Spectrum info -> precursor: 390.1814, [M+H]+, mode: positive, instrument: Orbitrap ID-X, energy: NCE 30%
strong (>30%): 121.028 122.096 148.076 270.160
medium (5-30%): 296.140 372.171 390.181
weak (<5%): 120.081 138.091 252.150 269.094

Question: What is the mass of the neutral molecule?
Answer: 389.1739
Question: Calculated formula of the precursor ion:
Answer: C23H24N3O3+
Question: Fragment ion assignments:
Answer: 372.171 C23H22N3O2+, 270.160 C16H20N3O+, 148.076 C9H10NO+, 122.096 C8H12N+, 121.028 C7H5O2+
Question: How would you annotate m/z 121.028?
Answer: C7H5O2+
Question: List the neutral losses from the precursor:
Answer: H2O (water) to 372.171
Question: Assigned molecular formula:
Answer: C23H23N3O3
Question: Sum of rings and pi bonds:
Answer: 14
Question: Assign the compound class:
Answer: Anilides
Question: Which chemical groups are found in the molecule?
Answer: amide; phenol; aniline nitrogen; benzene ring
Question: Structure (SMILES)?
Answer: Cc1ccc(NC(=O)c2cccc(N(C)C)c2)cc1NC(=O)c1ccc(O)cc1
